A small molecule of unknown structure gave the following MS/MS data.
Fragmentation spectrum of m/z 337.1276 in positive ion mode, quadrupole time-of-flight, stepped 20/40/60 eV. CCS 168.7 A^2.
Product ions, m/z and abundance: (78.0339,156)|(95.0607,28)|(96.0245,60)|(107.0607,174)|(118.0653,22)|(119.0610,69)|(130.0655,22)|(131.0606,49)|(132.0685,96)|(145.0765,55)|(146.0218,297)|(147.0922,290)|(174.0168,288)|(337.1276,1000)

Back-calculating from [M+H]+, 337.1276 - 1.0073 yields a neutral mass of 336.1203 Da.
69 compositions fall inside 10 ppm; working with C16H15F3N4O (+1.6 ppm; RDBE 10).
Breaking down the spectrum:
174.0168 C7H3F3NO+, loss of C9H13N3
147.0922 C9H11N2+, loss of C7H5F3N2O
146.0218 C6H3F3N+, loss of C10H13N3O
145.0765 C9H9N2+, loss of C7H7F3N2O
132.0685 C8H8N2+, loss of C8H8F3N2O
131.0606 C8H7N2+, loss of C8H9F3N2O
107.0607 C6H7N2+, loss of C10H9F3N2O
78.0339 C5H4N+, loss of C11H12F3N3O
Interpreted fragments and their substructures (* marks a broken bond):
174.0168 *C(=O)c1cccnc1C(F)(F)F
147.0922 *C1CCN(c2ccccn2)C1
146.0218 *c1cccnc1C(F)(F)F
145.0765 *C1CCN(c2ccccn2)C1
These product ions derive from c1ccc(N2CCC(NC(=O)c3cccnc3C(F)(F)F)C2)nc1, molecular formula C16H15F3N4O.
